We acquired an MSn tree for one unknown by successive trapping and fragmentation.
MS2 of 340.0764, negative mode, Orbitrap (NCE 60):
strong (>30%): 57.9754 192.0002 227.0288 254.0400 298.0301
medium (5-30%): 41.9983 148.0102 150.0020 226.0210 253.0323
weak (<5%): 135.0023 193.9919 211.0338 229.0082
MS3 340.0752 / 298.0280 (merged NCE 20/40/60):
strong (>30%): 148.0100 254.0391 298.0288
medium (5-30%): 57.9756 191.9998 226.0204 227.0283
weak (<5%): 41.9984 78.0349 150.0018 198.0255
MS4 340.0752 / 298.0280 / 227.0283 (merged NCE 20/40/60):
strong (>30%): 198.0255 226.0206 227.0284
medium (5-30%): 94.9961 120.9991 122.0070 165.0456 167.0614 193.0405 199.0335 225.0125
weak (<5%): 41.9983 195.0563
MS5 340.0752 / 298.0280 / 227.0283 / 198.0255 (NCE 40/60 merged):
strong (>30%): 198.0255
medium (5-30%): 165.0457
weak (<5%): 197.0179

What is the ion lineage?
C17H14N3O3S-, minus C3H6 gives C14H8N3O3S-, minus C2HNO2 gives C12H7N2OS-, minus CHO gives C11H6N2S-
Which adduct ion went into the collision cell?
[M-H]-
Formula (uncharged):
C17H15N3O3S
What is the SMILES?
CC(C)OC(=O)c1ccc2nc(NC(=O)c3cccnc3)sc2c1
